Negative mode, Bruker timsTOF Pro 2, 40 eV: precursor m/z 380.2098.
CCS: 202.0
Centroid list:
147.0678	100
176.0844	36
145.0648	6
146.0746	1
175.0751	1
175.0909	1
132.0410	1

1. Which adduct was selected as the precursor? [M-H]-
2. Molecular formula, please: C21H27N5O2
3. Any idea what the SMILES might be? CCOc1ccc(C2(CNc3ccc4nnc(CC)n4n3)CCOCC2)cc1
